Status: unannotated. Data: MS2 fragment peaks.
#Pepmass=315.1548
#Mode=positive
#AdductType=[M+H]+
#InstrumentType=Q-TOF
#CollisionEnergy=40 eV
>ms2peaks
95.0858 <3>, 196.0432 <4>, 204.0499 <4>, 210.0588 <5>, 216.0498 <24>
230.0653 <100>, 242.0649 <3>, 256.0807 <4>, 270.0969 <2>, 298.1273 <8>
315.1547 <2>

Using [M+H]+, the arithmetic 315.1548 - 1.0073 gives 314.1475 Da for M.
38 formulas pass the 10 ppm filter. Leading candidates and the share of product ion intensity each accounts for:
C8H23FN8S2 +1.3 ppm, 100%
C13H17F3N6 +2.7 ppm, 100%
C15H23FN2O2S +3.5 ppm, 100%
Equal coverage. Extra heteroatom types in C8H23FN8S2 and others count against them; C13H17F3N6 stands (+2.7 ppm, RDBE 7).
Sub-formulas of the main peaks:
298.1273 C13H15F3N5+, loss of ammonia (H3N)
256.0807 C10H9F3N5+, loss of C3H9N
230.0653 C8H7F3N5+, loss of C5H11N
216.0498 C7H5F3N5+, loss of C6H13N
210.0588 C8H6F2N5+, loss of C5H12FN
Fragment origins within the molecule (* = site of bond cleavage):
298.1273 *CC1CN(c2nc(C(F)(F)F)nc3[nH]cnc23)CCC1C
256.0807 *C(C)CCN(*)c1nc(C(F)(F)F)nc2[nH]cnc12
Structure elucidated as CC1CCN(c2nc(C(F)(F)F)nc3[nH]cnc23)CC1CN; its formula is C13H17F3N6.
